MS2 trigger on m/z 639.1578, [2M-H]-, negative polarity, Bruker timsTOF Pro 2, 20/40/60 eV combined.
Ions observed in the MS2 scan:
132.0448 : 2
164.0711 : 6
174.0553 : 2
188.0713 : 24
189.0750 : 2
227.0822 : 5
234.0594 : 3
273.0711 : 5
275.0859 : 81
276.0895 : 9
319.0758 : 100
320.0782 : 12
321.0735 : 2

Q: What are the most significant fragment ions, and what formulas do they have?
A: 319.0758 C15H15N2O4S-; 275.0859 C14H15N2O2S-; 164.0711 C9H10NO2-
Q: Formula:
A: C15H16N2O4S
Q: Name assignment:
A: 2-{2-[(3-methoxy-4-methylphenyl)formamido]ethyl}-1,3-thiazole-4-carboxylic acid
Q: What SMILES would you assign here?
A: COc1cc(C(=O)NCCc2nc(C(=O)O)cs2)ccc1C
